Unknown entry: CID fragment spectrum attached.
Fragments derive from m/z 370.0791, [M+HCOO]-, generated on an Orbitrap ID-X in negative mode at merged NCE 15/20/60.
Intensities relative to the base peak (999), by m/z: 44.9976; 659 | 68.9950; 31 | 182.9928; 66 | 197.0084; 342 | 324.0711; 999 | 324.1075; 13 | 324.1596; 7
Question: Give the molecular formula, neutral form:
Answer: C12H15ClF3N3O2
Question: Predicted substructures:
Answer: amide; pyrazole; trifluoromethyl; aryl chloride
Question: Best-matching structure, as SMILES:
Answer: C(F)(F)(F)c1nn(CC(=O)NCC2CCCO2)c(C)c1Cl
